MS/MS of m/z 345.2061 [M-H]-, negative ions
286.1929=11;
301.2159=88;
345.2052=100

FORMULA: C21H30O4
PRECURSOR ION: C21H29O4-
NAME: Methyl Carnosate
SMILES: COC(=O)C12CCCC(C)(C)C1CCc1cc(C(C)C)c(O)c(O)c12
INSTRUMENT: Orbitrap ID-X
COLLISION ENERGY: 20% (normalized)
